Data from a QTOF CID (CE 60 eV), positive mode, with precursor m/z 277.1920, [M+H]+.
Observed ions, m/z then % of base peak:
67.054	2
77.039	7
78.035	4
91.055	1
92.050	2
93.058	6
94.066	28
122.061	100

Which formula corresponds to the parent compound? C16H24N2O2
Which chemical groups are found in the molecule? amide, piperidine
Translate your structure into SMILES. Cc1ccc(C(=O)N2CCC(C3CCCO3)CC2)n1C
